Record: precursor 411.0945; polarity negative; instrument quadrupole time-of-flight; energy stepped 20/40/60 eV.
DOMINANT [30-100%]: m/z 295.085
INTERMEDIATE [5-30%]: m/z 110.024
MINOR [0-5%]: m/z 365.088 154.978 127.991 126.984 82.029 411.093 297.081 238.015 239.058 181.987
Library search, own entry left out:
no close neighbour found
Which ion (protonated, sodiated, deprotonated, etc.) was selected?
[M+HCOO]-
Monoisotopic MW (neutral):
366.0958
Which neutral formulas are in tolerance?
C15H18ClF3N2O3 (+1.3 ppm), C13H23ClF3O4P (-3.2 ppm), C20H16FN2O2P (+8.1 ppm), C17H15N6O2P (-8.5 ppm), C14H26Cl2F2O2S (-9.7 ppm); 141 CHNOPSFCl formulas within 10 ppm
What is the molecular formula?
C15H18ClF3N2O3
What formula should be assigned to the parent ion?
C16H19ClF3N2O5-
Functional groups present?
amide; alcohol; pyridine; pyrrolidine; trifluoromethyl; aryl chloride
Report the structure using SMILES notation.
CC(C)COc1ncc(C(=O)N2CCC(O)(C(F)(F)F)C2)cc1Cl
